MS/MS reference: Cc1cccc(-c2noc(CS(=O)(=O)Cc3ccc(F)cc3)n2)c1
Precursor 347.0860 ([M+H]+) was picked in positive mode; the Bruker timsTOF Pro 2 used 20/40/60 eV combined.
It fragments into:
83.0292	7
91.0546	4	C7H7+
109.0453	100	C7H6F+
123.0610	8
133.0765	15	C8H9N2+
